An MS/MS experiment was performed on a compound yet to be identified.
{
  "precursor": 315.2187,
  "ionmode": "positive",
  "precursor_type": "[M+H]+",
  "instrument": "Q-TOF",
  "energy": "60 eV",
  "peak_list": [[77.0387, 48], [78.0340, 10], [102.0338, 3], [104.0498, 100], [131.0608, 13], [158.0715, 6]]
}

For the [M+H]+ case the neutral comes to 315.2187 - 1.0073 = 314.2114 Da.
Only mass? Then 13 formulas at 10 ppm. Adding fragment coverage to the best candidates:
C18H26N4O +2.4 ppm, 100%
C16H31N2O2P -2.8 ppm, 36%
C11H23FN10 +7.3 ppm, 88%
best_formula=C18H26N4O ppm_error=+2.4 rdbe=8
Formulas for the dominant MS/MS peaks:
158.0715 C9H8N3+, loss of C9H19NO
104.0498 C7H6N+, loss of C11H21N3O
77.0387 C6H5+, loss of C12H22N4O; phenyl
The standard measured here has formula C18H26N4O and structure n1cnn(-c2ccc(CNCC(OC)C3CCCCC3)cc2)c1.
